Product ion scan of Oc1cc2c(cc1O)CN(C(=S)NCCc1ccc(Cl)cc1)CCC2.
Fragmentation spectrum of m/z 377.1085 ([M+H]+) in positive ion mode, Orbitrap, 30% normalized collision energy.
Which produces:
s, > 30 % at m/z 44.0495 137.0597 163.0754 180.1020.
m, 5–30 % at m/z 135.0804 139.0309 206.0369.
w, ≤ 5 % at m/z 145.0647 150.0913 156.0575 172.0757 178.0863 215.0407 220.0430 222.0585 377.1050.
